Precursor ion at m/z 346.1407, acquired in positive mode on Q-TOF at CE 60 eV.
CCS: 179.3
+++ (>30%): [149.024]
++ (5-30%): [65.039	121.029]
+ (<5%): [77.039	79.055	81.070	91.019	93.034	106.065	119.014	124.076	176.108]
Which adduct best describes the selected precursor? [M+H]+
Assigned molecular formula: C17H19N3O5
What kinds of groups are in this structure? amide, benzene ring, morpholine
What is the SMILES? CC(C)c1nnc(C2CN(C(=O)c3cccc4c3OCO4)CCO2)o1
